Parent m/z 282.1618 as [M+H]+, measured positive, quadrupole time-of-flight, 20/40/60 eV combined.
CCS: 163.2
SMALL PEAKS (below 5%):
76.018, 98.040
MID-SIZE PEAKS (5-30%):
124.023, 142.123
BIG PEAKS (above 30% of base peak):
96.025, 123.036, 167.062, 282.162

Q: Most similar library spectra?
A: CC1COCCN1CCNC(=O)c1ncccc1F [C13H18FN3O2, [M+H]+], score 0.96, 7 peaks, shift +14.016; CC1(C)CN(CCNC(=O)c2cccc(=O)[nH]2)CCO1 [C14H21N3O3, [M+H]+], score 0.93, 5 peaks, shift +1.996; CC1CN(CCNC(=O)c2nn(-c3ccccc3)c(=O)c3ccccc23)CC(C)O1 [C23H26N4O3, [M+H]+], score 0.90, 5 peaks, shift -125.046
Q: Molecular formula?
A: C14H20FN3O2
Q: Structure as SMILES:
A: C(CNC(=O)c1ncccc1F)N1CCOC(CC)C1
